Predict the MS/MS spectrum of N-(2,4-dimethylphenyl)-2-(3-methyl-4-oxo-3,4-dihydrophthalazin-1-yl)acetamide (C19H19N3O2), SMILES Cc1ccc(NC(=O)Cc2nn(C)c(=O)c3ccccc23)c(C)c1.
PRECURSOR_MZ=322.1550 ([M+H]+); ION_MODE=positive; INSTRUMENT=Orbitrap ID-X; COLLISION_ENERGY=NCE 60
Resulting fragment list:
146.0595 = 1000; 173.0706 = 880; 155.0598 = 715; 145.0755 = 250; 145.0517 = 214; 122.0959 = 201; 201.0654 = 183; 118.0646 = 125
